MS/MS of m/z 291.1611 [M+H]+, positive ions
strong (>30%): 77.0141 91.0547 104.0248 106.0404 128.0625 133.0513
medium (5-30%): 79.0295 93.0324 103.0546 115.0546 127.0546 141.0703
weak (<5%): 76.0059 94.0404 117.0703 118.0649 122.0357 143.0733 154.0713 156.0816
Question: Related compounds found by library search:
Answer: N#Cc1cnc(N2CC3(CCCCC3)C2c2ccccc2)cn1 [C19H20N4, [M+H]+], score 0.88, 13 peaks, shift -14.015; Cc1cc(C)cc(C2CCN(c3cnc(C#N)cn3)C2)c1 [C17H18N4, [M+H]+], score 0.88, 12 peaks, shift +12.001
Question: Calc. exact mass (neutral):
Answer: 290.1531
Question: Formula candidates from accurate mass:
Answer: C15H27FS2 (0.0 ppm), C18H18N4 (+2.3 ppm), C14H23FO5 (+3.0 ppm), C15H24F2OS (+7.7 ppm); 19 CHNOPSFCl formulas within 10 ppm
Question: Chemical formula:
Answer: C18H18N4
Question: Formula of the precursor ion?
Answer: C18H19N4+
Question: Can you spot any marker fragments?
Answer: 91.0547 = benzyl/tropylium
Question: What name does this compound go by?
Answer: 6-{8-phenyl-6-azaspiro[3.4]octan-6-yl}pyrazine-2-carbonitrile
Question: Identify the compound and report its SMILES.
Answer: N#Cc1cncc(N2CC(c3ccccc3)C3(CCC3)C2)n1
Question: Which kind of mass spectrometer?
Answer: Bruker timsTOF Pro 2
Question: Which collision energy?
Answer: 60 eV
Question: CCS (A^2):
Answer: 175.7
